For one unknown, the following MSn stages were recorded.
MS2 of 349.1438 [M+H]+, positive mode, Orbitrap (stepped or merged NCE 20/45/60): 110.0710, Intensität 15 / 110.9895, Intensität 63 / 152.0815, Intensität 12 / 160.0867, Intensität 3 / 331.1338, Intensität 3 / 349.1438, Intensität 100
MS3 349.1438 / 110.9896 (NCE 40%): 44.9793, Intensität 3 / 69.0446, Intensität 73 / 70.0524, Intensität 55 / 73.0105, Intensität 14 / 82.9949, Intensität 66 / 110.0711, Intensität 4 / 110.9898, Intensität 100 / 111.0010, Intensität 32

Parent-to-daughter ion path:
C15H21N6O2S+, minus C10H18N6O gives C5H3OS+
Formula	C15H20N6O2S
Smiles	N(C)(C)c1nc(CNC(=O)c2ccsc2)nc(N2CCOCC2)n1
